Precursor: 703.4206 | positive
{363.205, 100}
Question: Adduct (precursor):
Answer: [2M+Na]+
Question: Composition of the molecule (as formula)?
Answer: C21H28N2O2
Question: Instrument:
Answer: Bruker timsTOF Pro 2
Question: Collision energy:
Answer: 40 eV
Question: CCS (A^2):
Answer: 267.2
